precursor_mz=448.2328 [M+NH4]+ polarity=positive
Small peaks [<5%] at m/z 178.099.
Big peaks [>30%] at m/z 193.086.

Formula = C24H30O7
Class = Benzenoids > Benzene and substituted derivatives > Benzyloxycarbonyls
Np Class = Shikimates and Phenylpropanoids > Lignans
Name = Maceneolignan H
Smiles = C=CCc1cc(OC)c(OC(C)C(OC(C)=O)c2ccc(OC)c(OC)c2)c(OC)c1
Reported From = Myristica fragrans
Instrument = Orbitrap ID-X
Collision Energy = NCE 20
